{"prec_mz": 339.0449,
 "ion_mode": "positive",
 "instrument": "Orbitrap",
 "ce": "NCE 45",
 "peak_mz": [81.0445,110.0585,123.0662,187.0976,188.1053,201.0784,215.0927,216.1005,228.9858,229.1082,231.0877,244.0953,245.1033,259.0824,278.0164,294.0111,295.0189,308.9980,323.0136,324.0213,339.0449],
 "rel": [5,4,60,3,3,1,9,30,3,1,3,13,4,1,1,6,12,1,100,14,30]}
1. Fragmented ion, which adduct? [M+H]+
2. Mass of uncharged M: 338.0378
3. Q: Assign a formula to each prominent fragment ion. 324.0213 C12H13BrN4O2+, 323.0136 C12H12BrN4O2+, 244.0953 C12H12N4O2+, 216.1005 C11H12N4O+, 123.0662 C5H7N4+
4. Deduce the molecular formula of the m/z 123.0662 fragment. C5H7N4+
5. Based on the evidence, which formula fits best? C13H15BrN4O2
6. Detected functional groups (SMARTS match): methoxy; benzene ring; pyrimidine; aryl bromide
7. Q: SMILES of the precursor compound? COc1cc(Cc2cnc(N)nc2N)cc(Br)c1OC
